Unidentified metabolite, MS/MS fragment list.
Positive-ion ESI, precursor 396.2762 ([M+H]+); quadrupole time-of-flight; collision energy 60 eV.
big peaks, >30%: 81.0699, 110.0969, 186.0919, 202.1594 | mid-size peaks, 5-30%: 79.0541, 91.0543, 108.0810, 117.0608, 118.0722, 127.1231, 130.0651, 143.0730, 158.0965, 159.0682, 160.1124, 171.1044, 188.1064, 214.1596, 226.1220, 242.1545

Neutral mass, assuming [M+H]+: 396.2762 - 1.0073 = 395.2689 Da.
Of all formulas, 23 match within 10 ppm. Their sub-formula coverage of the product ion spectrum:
C23H33N5O +1.0 ppm, 98%
C20H34FN5O2 -1.8 ppm, 71%
C21H38N3O2P -3.1 ppm, 68%
C20H37N5OS -7.5 ppm, 73%
C23H38FNOS +7.9 ppm, 65%
Fragment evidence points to C23H33N5O; deviation +1.0 ppm, 10 rings plus double bonds.
Main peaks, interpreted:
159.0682 C8H7N4+, loss of C15H27NO
127.1231 C7H15N2+, loss of C16H19N3O
110.0969 C7H12N+, loss of C16H22N4O
108.0810 C7H10N+, loss of C16H24N4O
91.0543 C7H7+, loss of C16H27N5O
81.0699 C6H9+, loss of C17H25N5O
79.0541 C6H7+, loss of C17H27N5O
The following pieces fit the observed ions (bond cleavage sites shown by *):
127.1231 *N1CC2CCC(N)C2C1
108.0810 *C1CCC2CN(*)CC12
79.0541 *c1ccc(*)cc1
Identified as C12CCC(N)C1CN(C(=O)c1nnn(-c3ccc(C(C)(C)C)cc3)c1CCC)C2 (molecular formula C23H33N5O).
